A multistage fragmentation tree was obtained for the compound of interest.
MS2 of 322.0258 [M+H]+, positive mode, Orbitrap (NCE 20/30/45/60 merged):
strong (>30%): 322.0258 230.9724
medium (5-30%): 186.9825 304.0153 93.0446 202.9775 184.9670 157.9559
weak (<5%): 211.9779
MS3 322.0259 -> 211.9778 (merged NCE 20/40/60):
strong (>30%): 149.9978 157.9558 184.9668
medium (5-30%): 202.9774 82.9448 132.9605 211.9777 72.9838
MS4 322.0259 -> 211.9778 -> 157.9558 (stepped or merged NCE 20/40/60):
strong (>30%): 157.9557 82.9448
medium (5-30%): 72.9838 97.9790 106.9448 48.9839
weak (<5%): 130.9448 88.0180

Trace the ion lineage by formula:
C13H10Cl2N5O+ -(C5H6N2O)-> C8H4Cl2N3+ -(C2H2N2)-> C6H2Cl2N+
1. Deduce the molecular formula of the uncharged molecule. C13H9Cl2N5O
2. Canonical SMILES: O=C(NNc1ccccn1)c1cn2cc(Cl)cc(Cl)c2n1
